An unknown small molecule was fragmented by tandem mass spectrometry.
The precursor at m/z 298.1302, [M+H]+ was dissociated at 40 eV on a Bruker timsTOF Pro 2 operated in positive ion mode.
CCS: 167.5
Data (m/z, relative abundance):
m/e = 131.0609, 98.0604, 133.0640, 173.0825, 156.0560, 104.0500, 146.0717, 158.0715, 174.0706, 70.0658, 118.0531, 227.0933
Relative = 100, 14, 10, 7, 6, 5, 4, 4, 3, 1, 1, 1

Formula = C15H15N5O2
Smiles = n1c(Cc2c[nH]c3ncccc23)noc1C1CC(=O)N(C)C1
